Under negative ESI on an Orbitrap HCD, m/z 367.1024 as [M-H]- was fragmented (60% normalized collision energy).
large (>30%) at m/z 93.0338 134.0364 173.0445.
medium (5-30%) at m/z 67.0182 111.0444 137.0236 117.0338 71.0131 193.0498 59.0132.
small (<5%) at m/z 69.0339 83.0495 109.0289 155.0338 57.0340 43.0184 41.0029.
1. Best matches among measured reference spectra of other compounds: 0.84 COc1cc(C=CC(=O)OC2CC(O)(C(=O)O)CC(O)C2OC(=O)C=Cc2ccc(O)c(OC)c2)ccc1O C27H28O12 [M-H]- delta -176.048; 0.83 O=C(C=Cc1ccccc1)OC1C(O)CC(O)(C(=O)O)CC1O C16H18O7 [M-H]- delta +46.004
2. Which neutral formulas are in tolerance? C8H17ClF4N8O2 (-0.6 ppm), C10H21Cl2F3N6O (-2.5 ppm), C17H20O9 (-2.9 ppm), C13H22ClF5N2S (-4.2 ppm), C16H18ClF5N2 (+4.9 ppm); 67 CHNOPSFCl formulas within 5 ppm
3. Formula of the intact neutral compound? C17H20O9
4. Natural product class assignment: Shikimates and Phenylpropanoids / Phenylpropanoids (C6-C3) / Cinnamic acids and derivatives
5. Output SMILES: COc1cc(C=CC(=O)OC2C(O)CC(O)(C(=O)O)CC2O)ccc1O
6. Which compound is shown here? 4-Feruloylquinic acid
